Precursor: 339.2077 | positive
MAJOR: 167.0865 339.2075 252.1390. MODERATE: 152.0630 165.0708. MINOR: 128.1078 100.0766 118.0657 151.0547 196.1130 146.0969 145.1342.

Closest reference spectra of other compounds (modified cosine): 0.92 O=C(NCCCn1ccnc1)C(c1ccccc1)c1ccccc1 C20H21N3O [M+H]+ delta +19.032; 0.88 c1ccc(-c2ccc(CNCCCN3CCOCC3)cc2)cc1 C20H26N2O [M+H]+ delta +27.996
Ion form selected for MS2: [M+H]+
Formulas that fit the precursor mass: C18H27FN2O3 (-0.4 ppm), C21H26N2O2 (+2.9 ppm), C11H24F2N8O2 (+4.1 ppm), C16H27ClN6 (+5.5 ppm); 29 CHNOPSFCl formulas within 10 ppm
Formula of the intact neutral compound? C21H26N2O2
Assign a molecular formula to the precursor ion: C21H27N2O2+
Annotate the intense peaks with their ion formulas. 252.1390 C17H18NO+; 167.0865 C13H11+; 165.0708 C13H9+; 128.1078 C7H14NO+
Which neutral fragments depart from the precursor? C4H9NO (morpholine) to 252.1390
Deduced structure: O=C(NCCCN1CCOCC1)C(c1ccccc1)c1ccccc1
MS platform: Bruker timsTOF Pro 2
Energy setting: 20/40/60 eV combined
Collision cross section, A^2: 182.1
